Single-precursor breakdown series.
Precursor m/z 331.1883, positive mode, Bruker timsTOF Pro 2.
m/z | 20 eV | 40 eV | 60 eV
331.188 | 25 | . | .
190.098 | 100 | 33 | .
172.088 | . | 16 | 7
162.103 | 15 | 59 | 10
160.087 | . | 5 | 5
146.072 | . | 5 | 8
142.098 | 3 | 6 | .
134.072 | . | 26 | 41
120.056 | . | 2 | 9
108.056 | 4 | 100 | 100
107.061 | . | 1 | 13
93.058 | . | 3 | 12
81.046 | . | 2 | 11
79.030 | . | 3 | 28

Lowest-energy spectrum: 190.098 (C10H12N3O+) on top. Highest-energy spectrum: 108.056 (C5H6N3+) on top.
- How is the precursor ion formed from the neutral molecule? [M+H]+
- Fragment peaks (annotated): 190.098 C10H12N3O+; 172.088 C10H10N3+; 162.103 C9H12N3+; 134.072 C7H8N3+; 108.056 C5H6N3+; 107.061 C6H7N2+; 93.058 C6H7N+; 81.046 C4H5N2+
- Formula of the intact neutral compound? C16H22N6O2
- Predicted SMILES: COCCn1ccc(NC(=O)C2CCN(c3cnccn3)CC2)n1
